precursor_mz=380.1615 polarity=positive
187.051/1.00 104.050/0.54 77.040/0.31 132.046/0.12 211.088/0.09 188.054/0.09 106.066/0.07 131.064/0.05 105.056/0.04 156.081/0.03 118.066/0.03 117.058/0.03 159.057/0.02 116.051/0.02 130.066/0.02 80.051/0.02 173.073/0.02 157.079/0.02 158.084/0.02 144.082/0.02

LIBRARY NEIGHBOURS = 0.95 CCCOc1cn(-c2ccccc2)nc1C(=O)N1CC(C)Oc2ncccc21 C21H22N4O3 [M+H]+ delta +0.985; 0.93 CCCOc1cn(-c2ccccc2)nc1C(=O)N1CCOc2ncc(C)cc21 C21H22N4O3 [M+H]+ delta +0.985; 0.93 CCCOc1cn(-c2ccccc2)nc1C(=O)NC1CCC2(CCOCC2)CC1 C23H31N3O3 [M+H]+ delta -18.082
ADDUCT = [M+H]+
FORMULA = C21H21N3O4
DIAGNOSTIC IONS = 77.040 = phenyl
GROUPS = amide, benzene ring, pyrazole
SMILES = c1cc(NC(=O)c2nn(-c3ccccc3)cc2OCCC)cc2c1OCCO2
INSTRUMENT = Bruker timsTOF Pro 2
COLLISION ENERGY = 60 eV
CCS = 197.9
